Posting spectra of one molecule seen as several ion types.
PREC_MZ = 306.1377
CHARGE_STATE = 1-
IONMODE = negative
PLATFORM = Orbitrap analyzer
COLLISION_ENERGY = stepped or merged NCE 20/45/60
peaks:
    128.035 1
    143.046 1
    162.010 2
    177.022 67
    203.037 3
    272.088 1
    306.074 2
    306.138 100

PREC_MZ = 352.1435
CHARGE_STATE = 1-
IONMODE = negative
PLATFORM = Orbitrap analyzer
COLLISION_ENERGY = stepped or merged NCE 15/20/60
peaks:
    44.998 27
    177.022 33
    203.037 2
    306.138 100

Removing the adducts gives 307.1450 from 306.1377 as [M-H]-; 307.1453 from 352.1435 as [M+HCOO]-.
Question: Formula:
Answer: C16H22ClN3O
Question: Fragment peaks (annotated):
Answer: from the [M-H]- precursor, 203.037 C11H8ClN2-; 177.022 C9H6ClN2-
Question: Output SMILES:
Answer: c1cc2c(NC(C)CCCNCCO)ccnc2cc1Cl
Question: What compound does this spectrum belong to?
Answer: Cletoquine
